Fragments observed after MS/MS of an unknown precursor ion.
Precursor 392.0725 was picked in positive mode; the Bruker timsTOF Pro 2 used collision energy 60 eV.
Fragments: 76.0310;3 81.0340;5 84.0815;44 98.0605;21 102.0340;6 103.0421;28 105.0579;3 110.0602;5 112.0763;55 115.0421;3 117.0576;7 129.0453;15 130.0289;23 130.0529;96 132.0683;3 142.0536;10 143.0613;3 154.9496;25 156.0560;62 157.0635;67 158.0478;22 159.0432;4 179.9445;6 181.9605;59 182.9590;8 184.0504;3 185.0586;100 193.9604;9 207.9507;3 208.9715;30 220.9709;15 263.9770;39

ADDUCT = [M+H]+
FRAGMENTS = 263.9770 C10H7BrN3O+, 156.0560 C9H6N3+, 112.0763 C6H10NO+, 103.0421 C7H5N+, 84.0815 C5H10N+
FORMULA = C16H18BrN5O2
GROUPS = amide; urea; benzene ring; pyrazole; aryl bromide
SMILES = CN(C(=O)Nc1cnn(-c2ccccc2Br)c1)C1CC(C(N)=O)C1
